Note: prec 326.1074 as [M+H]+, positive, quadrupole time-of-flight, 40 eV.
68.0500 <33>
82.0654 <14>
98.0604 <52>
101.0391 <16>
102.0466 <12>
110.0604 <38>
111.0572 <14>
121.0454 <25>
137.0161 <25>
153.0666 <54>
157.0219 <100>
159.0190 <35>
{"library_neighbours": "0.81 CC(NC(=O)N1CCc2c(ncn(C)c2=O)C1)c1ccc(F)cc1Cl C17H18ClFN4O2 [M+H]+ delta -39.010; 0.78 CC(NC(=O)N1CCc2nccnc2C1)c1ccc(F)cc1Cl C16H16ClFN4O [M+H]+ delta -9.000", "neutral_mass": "325.0993", "formula": "C15H17ClFN3O2", "fragments": "157.0219 C8H7ClF+, 153.0666 C7H9N2O2+, 98.0604 C5H8NO+", "smiles": "Cc1noc(C)c1CNC(=O)NC(C)c1ccc(F)c(Cl)c1"}
